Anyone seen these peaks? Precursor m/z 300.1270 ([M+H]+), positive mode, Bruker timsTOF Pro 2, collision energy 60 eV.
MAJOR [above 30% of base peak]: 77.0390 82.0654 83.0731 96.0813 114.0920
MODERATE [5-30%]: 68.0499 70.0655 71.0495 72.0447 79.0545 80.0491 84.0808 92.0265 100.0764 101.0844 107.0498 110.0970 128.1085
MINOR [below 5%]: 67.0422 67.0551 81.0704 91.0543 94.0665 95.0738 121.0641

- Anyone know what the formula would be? C14H21NO4S
- What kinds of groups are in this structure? alcohol; methoxy; tertiary amine; benzene ring; piperidine
- Deduced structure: COc1cccc(S(=O)(=O)CCN2CCC(O)CC2)c1
- Compound: 1-[2-(3-methoxybenzenesulfonyl)ethyl]piperidin-4-ol
